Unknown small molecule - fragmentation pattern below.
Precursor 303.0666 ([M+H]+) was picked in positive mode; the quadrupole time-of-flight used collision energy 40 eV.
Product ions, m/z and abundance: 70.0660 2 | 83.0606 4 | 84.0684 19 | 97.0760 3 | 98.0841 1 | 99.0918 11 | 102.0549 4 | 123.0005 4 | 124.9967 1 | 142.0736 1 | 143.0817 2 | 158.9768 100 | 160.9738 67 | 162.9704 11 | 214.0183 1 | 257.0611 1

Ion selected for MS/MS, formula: C13H17Cl2N2O2+. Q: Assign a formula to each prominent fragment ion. 158.9768 C7H5Cl2+; 99.0918 C5H11N2+; 84.0684 C4H8N2+. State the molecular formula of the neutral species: C13H16Cl2N2O2. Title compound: 2-{4-[(2,3-dichlorophenyl)methyl]piperazin-1-yl}acetic acid. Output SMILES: O=C(O)CN1CCN(Cc2cccc(Cl)c2Cl)CC1.
